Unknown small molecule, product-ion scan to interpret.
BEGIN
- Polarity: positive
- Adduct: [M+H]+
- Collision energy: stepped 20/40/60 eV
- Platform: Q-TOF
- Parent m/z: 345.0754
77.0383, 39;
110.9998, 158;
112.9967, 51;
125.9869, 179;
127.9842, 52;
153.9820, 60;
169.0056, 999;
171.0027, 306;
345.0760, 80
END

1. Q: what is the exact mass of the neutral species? 344.0676
2. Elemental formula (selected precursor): C16H14ClN4O3+
3. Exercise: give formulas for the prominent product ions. 169.0056 C8H6ClO2+, 110.9998 C6H4Cl+, 77.0383 C6H5+
4. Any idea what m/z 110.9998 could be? C6H4Cl+
5. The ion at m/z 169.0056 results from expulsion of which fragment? C8H8N4O
6. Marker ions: 77.0383 = phenyl
7. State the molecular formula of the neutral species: C16H13ClN4O3
8. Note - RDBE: 12
9. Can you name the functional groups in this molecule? amide, methoxy, benzene ring, pyridine, aryl chloride
10. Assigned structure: c1(C(=O)NCc2nc(-c3ccccn3)no2)cc(Cl)ccc1OC
11. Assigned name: 5-chloro-2-methoxy-N-{[3-(pyridin-2-yl)-1,2,4-oxadiazol-5-yl]methyl}benzamide
